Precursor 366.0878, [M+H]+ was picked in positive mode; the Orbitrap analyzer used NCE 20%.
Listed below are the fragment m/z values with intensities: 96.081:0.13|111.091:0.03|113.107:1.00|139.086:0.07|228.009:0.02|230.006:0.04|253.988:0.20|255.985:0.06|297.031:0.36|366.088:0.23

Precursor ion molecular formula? C16H18Cl2N5O+
Loss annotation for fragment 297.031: C4H7N
Give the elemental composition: C16H17Cl2N5O
Functional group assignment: tertiary amine; urea; benzene ring; pyrazole; aryl chloride
SMILES: C1=CCN(CCNC(=O)Nc2ccn(-c3ccc(Cl)cc3Cl)n2)C1
